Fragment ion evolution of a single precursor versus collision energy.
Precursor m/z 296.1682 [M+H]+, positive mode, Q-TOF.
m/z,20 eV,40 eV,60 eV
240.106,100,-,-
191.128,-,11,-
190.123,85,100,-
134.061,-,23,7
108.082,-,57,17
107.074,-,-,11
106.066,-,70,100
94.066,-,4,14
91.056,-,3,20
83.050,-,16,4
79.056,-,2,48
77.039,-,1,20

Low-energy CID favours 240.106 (C12H18NO2S+), whereas high-energy CID favours 106.066 (C7H8N+).
FRAGMENTS: 240.106 C12H18NO2S+; 190.123 C12H16NO+; 134.061 C8H8NO+; 108.082 C7H10N+; 107.074 C7H9N+; 106.066 C7H8N+; 94.066 C6H8N+; 91.056 C4H11S+
FORMULA: C16H25NO2S
SMILES: CC(C)CC(=O)Nc1cccc(CS(=O)C(C)(C)C)c1
